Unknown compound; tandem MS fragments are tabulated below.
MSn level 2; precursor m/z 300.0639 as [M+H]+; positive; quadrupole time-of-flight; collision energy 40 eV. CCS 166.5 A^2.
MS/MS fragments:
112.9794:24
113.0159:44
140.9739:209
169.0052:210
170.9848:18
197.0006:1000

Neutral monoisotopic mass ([M+H]+): 300.0639 - 1.0073 = 299.0566 Da
53 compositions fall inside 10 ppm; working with C13H14ClNO5 (+1.9 ppm; RDBE 7).
Product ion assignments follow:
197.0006 C9H6ClO3+, loss of C4H9NO2
169.0052 C8H6ClO2+, loss of C5H9NO3
140.9739 C6H2ClO2+, loss of C7H13NO3
113.0159 C6H6Cl+, loss of C7H9NO5
Candidate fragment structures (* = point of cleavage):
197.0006 *C(=O)c1cc(Cl)c2c(c1)OCCO2
169.0052 *c1cc(Cl)c2c(c1)OCCO2
Identified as CC(CNC(=O)c1cc(Cl)c2c(c1)OCCO2)C(=O)O (molecular formula C13H14ClNO5).
